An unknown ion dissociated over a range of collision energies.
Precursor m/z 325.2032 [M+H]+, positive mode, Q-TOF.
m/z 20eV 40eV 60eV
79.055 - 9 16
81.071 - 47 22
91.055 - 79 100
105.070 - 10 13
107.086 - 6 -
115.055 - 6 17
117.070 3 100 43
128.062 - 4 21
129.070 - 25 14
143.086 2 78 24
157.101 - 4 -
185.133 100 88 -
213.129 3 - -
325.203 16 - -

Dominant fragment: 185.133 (C14H17+) at low energy, 91.055 (C7H7+) at high energy.
1. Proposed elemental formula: C19H24N4O
2. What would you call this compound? 2-benzyl-N-[1-(1H-1,2,4-triazol-3-yl)ethyl]bicyclo[2.2.1]heptane-2-carboxamide
3. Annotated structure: CC(NC(=O)C1(Cc2ccccc2)CC2CCC1C2)c1nc[nH]n1
